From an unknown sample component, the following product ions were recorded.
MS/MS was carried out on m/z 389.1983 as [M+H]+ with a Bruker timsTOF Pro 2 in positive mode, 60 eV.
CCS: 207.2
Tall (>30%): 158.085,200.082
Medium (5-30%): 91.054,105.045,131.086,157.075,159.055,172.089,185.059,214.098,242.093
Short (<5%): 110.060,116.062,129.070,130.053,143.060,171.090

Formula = C23H24N4O2
Smiles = Cc1nc(-c2cccnc2)[nH]c(=O)c1CCC(=O)NC1(C)Cc2ccccc2C1
